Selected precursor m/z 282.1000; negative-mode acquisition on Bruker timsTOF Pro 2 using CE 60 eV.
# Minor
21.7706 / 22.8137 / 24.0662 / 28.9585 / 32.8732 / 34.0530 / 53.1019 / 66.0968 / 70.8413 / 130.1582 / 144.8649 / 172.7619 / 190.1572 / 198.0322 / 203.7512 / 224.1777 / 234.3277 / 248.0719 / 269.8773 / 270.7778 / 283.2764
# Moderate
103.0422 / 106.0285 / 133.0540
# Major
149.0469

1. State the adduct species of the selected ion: [M-H]-
2. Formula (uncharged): C14H13N5O2
3. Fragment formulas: 149.0469 C6H5N4O-; 106.0285 C6H4NO-; 103.0422 C7H5N-
4. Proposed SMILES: n12ncnc1nc(C)cc2Oc1ccc(NC(C)=O)cc1
